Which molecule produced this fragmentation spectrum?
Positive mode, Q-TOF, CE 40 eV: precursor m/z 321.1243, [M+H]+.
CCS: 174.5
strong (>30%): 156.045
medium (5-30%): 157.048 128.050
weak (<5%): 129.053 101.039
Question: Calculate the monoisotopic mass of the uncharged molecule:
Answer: 320.1161
Question: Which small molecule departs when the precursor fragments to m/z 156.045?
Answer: C9H11NO2
Question: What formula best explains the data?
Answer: C19H16N2O3
Question: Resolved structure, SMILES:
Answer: c1ccc(CC(NC(=O)c2cccc3cccnc23)C(=O)O)cc1
Question: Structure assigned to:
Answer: (2S)-3-phenyl-2-[(quinolin-8-yl)formamido]propanoic acid
